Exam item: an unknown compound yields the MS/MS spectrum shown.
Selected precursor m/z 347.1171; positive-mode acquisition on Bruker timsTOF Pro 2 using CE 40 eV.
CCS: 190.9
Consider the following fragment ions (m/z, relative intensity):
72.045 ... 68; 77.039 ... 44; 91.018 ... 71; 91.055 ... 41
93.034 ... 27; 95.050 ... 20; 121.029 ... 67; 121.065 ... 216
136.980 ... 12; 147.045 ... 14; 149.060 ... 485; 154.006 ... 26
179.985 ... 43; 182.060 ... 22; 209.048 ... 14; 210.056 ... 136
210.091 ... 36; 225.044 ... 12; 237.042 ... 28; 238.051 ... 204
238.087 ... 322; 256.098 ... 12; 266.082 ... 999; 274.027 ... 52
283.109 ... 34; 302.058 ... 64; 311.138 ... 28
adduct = [M+H]+
neutral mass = 346.1084
fragments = 266.082 C16H12NO3+, 238.087 C15H12NO2+, 149.060 C9H9O2+
formula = C18H19ClN2O3
groups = amide; benzene ring; aryl chloride
smiles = CCOc1cccc(C(=O)Nc2cc(C(=O)N(C)C)ccc2Cl)c1
